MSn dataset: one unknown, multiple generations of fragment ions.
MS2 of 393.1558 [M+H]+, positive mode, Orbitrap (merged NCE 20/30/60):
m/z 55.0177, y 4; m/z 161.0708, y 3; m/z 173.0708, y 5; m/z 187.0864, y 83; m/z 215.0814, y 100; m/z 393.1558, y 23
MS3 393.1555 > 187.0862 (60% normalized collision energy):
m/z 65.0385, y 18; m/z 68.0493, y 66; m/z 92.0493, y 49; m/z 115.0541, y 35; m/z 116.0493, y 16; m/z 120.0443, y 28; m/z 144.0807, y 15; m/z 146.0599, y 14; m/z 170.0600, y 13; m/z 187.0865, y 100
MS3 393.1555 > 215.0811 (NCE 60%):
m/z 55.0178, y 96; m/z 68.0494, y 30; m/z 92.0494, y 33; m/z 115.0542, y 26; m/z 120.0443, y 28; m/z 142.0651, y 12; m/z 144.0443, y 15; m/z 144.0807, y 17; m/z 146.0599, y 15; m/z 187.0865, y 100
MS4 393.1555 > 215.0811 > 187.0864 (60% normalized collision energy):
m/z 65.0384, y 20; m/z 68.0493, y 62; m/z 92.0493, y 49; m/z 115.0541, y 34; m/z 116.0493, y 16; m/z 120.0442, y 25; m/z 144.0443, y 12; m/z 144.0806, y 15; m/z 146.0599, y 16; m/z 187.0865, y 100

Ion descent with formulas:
C21H21N4O4+ -(C10H10N2O3)-> C11H11N2O+
C21H21N4O4+ -(C9H10N2O2)-> C12H11N2O2+ -(CO)-> C11H11N2O+
State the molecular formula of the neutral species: C21H20N4O4
Can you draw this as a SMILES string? CN1C(=O)COc2cc(NC(=O)CCCc3nc(=O)c4ccccc4[nH]3)ccc21
